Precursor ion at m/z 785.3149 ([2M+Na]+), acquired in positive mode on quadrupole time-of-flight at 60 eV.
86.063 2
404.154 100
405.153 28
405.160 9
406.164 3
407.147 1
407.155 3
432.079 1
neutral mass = 381.1623
formula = C20H23N5OS
groups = amide, aniline nitrogen, benzene ring, pyrazole, thiazole
smiles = Cc1nc(-c2cnn(C)c2)sc1C(=O)NCCN1c2ccccc2CC1C
